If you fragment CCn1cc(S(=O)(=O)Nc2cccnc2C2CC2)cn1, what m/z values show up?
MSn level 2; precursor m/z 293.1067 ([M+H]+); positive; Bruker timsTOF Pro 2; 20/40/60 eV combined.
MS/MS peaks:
92.051 -> I=6
93.058 -> I=3
106.066 -> I=4
118.060 -> I=6
119.061 -> I=100
131.061 -> I=3
132.069 -> I=7
133.077 -> I=37
134.084 -> I=24
159.023 -> I=5
293.107 -> I=79
